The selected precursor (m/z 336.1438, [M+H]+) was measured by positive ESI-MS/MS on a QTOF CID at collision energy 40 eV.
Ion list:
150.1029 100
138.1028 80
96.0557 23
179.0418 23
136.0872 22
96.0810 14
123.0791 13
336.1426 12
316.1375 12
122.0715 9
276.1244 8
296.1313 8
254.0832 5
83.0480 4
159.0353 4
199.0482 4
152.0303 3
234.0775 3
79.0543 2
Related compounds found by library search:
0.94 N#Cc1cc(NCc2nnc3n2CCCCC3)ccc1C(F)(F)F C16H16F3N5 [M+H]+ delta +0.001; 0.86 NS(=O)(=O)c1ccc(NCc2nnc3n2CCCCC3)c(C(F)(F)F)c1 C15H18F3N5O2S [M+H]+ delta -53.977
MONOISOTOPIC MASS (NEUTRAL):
335.1358
Suggest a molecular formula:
C16H16F3N5
For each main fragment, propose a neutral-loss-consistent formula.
150.1029 C8H12N3+, 138.1028 C7H12N3+, 96.0557 C4H6N3+
Double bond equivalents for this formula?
10
Any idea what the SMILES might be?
C1CCCCc2nnc(CNc3cc(C#N)ccc3C(F)(F)F)n21
Chemical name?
3-[({5H,6H,7H,8H,9H-[1,2,4]triazolo[4,3-a]azepin-3-yl}methyl)amino]-4-(trifluoromethyl)benzonitrile
